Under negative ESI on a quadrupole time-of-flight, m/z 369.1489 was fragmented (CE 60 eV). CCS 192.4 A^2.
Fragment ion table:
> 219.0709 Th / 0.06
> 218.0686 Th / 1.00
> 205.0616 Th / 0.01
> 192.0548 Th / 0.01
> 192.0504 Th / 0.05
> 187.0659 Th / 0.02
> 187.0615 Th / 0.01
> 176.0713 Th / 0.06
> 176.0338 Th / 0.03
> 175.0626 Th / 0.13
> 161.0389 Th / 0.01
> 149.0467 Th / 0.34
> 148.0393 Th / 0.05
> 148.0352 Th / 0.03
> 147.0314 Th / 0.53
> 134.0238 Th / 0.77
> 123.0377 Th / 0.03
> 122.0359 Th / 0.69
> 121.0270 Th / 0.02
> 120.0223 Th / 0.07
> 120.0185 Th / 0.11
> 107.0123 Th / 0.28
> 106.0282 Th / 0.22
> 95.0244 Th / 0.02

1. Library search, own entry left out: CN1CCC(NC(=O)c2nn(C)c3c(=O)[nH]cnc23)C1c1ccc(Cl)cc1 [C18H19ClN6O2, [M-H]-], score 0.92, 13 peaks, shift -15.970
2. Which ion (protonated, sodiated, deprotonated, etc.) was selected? [M-H]-
3. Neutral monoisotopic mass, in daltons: 370.1554
4. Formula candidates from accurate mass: C23H24F2S (-1.4 ppm), C18H19FN6O2 (+2.2 ppm), C15H29ClFN2O3P (-7.2 ppm), C11H24FN6O5P (+8.6 ppm), C18H24F2N2O2S (+9.5 ppm); 83 CHNOPSFCl formulas within 10 ppm
5. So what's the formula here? C18H19FN6O2
6. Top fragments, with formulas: 218.0686 C9H8N5O2-, 176.0338 C7H4N4O2-, 149.0467 C6H5N4O-, 147.0314 C6H3N4O-, 120.0185 C5H2N3O-, 106.0282 C6H4NO-
7. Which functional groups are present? amide, tertiary amine, benzene ring, pyrrolidine, pyrazole, pyrimidine, aryl fluoride
8. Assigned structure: CN1CCC(NC(=O)c2nn(C)c3c(=O)[nH]cnc23)C1c1ccc(F)cc1
